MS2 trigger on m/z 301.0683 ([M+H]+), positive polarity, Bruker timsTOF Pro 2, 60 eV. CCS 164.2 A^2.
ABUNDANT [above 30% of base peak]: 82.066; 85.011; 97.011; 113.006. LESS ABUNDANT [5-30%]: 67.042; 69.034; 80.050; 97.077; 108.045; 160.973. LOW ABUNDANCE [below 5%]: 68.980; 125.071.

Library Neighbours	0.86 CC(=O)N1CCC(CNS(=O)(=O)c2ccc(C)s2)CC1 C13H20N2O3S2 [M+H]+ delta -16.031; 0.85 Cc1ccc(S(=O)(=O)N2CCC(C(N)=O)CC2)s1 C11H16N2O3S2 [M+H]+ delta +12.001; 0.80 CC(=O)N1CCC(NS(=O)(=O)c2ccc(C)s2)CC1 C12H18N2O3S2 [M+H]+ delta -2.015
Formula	C12H16N2O3S2
Precursor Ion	C12H17N2O3S2+
Fragments	160.973 C5H5O2S2+, 108.045 C6H6NO+, 97.077 C5H9N2+, 97.011 C5H5S+, 85.011 C4H5S+, 82.066 C5H8N+, 80.050 C5H6N+, 67.042 C4H5N+
Smiles	Cc1ccc(S(=O)(=O)NCCc2c(C)noc2C)s1
Name	N-[2-(3,5-dimethyl-1,2-oxazol-4-yl)ethyl]-5-methylthiophene-2-sulfonamide
